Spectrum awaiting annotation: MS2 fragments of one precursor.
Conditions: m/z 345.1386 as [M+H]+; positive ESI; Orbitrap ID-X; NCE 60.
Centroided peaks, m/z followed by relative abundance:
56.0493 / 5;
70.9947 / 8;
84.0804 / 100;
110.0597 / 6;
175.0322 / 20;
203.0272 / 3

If [M+H]+ is correct, the neutral compound is 345.1386 - 1.0073 = 344.1313 Da.
33 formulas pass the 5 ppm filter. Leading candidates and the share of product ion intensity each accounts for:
C9H22ClFN8OS +1.0 ppm, 100%
C14H21FN4O3S -1.5 ppm, 98%
C17H20N4O2S +1.8 ppm, 100%
C15H25N2O3PS -3.0 ppm, 98%
C12H21ClN8S +4.3 ppm, 96%
Candidate C17H20N4O2S preferred (+1.8 ppm, RDBE 10); candidates such as C9H22ClFN8OS achieve the same coverage only with more heteroatom kinds.
Peak-by-peak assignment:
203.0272 C10H7N2OS+, loss of C7H14N2O
175.0322 C9H7N2S+, loss of C8H14N2O2
110.0597 C6H8NO+, loss of C11H13N3OS
84.0804 C5H10N+, loss of C12H11N3O2S; tetrahydropyridinium (piperidine type)
56.0493 C3H6N+, loss of C14H15N3O2S
Here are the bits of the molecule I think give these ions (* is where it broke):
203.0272 *C(=O)Cc1csc(-c2cccnc2)n1
175.0322 *Cc1csc(-c2cccnc2)n1
84.0804 *C1CCCCN1*
Answer: C17H20N4O2S, CNC(=O)C1CCCCN1C(=O)Cc1csc(-c2cccnc2)n1
